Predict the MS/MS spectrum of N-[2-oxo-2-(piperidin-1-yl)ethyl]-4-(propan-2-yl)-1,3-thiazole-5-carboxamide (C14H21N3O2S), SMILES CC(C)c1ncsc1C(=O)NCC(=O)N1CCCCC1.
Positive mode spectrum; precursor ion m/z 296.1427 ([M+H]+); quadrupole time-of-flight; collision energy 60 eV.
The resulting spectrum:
(65.0388,9) [C5H5+]
(84.0809,12) [C5H10N+]
(86.0966,19) [C5H12N+]
(97.0107,10) [C5H5S+]
(98.0061,27)
(98.0966,14) [C6H12N+]
(99.0264,91)
(109.0110,13) [C6H5S+]
(112.0218,60) [C5H6NS+]
(113.0292,30) [C5H7NS+]
(124.0223,7) [C6H6NS+]
(126.0016,10) [C5H4NOS+]
(126.0377,64) [C6H8NS+]
(127.0213,15)
(128.0534,15) [C6H10NS+]
(136.0218,28) [C7H6NS+]
(154.0328,100) [C7H8NOS+]
(167.0280,20) [C7H7N2OS+]
(183.0591,15) [C8H11N2OS+]
CCS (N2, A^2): 176.2
